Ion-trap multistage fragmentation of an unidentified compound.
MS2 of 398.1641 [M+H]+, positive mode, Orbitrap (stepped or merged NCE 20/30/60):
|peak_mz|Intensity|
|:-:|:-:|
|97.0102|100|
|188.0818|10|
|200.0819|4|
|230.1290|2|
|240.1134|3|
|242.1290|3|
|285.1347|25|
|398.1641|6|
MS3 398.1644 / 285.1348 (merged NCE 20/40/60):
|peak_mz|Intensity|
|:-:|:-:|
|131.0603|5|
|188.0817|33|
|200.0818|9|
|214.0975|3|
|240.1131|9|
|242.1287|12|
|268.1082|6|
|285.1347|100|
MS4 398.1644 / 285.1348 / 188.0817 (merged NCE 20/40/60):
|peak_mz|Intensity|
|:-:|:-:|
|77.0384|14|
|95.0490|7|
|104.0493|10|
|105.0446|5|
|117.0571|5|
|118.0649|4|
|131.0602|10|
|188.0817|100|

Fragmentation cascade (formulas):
C20H24N5O2S+, minus C5H7NS gives C15H17N4O2+, minus C5H7NO gives C10H10N3O+
Proposed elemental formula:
C20H23N5O2S
Structure, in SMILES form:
Cn1nc(C2CCCN(C(=O)NCc3cccs3)C2)n(-c2ccccc2)c1=O
